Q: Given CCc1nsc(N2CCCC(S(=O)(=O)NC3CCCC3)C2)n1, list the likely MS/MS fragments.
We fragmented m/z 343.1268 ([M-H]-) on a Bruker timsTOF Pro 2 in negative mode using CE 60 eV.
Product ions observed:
Big peaks, 30-100%: 63.963, 64.970
Mid-size peaks, 5-30%: 148.043
Small peaks, 0-5%: 109.075, 130.036
